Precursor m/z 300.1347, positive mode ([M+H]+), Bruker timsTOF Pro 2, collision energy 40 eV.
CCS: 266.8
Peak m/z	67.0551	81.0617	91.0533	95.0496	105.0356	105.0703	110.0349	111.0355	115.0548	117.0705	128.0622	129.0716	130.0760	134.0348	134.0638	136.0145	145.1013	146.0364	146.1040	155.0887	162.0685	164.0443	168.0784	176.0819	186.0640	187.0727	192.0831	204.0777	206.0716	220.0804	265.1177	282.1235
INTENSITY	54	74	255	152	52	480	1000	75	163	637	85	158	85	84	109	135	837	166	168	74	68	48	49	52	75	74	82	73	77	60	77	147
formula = C16H17N3O3
fragments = 146.0364 C7H4N3O+, 145.1013 C11H13+, 129.0716 C10H9+, 117.0705 C9H9+, 115.0548 C9H7+, 110.0349 C4H4N3O+, 105.0703 C8H9+, 91.0533 C7H7+
groups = carboxylic acid; amide; benzene ring; pyrazole
smiles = CC1(c2ccccc2)CC(C(=O)Nc2cc(C(=O)O)[nH]n2)C1
